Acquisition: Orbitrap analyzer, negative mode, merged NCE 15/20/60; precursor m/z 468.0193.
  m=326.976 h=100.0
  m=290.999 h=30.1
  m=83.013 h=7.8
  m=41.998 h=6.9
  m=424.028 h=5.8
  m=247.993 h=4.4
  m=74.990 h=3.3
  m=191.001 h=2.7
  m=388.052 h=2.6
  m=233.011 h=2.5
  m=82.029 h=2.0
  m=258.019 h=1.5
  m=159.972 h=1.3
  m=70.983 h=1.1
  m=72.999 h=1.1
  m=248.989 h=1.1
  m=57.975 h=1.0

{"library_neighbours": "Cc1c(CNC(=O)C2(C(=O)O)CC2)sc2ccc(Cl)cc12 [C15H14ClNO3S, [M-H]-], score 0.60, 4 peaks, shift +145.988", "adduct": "[M-H]-", "formula": "C19H17Cl2N3O5S", "neutral_losses": "CO2 (carbon dioxide) to 424.028", "diagnostic_ions": "41.998 = cyanate", "class": "Amino acids, peptides, and analogues", "smiles": "Cc1onc(-c2c(Cl)cccc2Cl)c1C(=O)NC1C(=O)N2C1SC(C)(C)C2C(=O)O", "name": "dicloxacillin"}
